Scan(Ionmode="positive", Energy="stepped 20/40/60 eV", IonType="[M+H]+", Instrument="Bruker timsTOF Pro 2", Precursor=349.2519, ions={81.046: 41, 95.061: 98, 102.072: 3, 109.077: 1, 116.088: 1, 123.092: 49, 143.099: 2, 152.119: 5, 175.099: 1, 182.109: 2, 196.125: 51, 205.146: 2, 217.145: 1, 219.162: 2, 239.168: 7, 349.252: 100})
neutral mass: 348.2438
precursor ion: C18H30FN6+
fragments: 239.168 C12H20FN4+, 196.125 C10H15FN3+, 123.092 C7H11N2+, 95.061 C5H7N2+, 81.046 C4H5N2+
formula: C18H29FN6
rdbe: 7
groups: tertiary amine; pyrrolidine; imidazole; pyrazole
smiles: CC(C)n1ccnc1CN(C)CC1CC(F)CN1Cc1ccnn1C
